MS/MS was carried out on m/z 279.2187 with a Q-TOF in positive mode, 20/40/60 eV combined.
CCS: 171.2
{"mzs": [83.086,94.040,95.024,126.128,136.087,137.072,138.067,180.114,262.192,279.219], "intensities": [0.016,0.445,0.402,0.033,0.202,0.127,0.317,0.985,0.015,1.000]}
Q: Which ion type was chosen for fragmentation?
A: [M+H]+
Q: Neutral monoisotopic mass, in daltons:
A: 278.2107
Q: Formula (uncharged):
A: C15H26N4O
Q: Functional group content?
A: amide; tertiary amine; pyrrolidine; pyrazole
Q: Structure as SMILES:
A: CC1(C)CCCN1CCNC(=O)c1ccn(C(C)C)n1
